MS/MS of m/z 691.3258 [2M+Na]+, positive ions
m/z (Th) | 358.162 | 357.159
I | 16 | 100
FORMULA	C18H23FN2O3
FRAGMENTS	357.159 C18H23FN2NaO3+
RDBE	8
INSTRUMENT	Bruker timsTOF Pro 2
COLLISION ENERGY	20 eV
CCS	251.7
